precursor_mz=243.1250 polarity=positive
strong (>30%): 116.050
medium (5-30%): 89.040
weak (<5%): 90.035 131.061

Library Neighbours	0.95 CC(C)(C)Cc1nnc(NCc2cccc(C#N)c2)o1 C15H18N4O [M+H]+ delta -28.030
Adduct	[M+H]+
Candidate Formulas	C12H19ClN2O (-3.6 ppm), C13H14N4O (+4.0 ppm), C9H19FO6 (+4.8 ppm); 13 CHNOPSFCl formulas within 10 ppm
Formula	C13H14N4O
Rdbe	9
Smiles	N(Cc1cccc(C#N)c1)c1nnc(CCC)o1
Instrument	Bruker timsTOF Pro 2
Collision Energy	40 eV
